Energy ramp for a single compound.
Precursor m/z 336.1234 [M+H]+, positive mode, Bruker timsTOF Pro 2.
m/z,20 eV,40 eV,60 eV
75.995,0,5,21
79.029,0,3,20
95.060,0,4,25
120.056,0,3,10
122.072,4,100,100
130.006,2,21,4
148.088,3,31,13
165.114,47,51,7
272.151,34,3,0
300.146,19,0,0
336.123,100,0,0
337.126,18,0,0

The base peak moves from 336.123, C15H19ClN5O2+, at the lowest energy to 122.072, C6H8N3+, at the highest.
Which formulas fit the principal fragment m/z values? 300.146 C15H18N5O2+, 272.151 C14H18N5O+, 165.114 C8H13N4+, 148.088 C8H10N3+, 130.006 C5H5ClNO+, 122.072 C6H8N3+, 95.060 C5H7N2+, 79.029 C4H3N2+
Which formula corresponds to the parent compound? C15H18ClN5O2
Candidate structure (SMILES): Cc1noc(Cl)c1CCC(=O)N1CCN(c2cnccn2)CC1
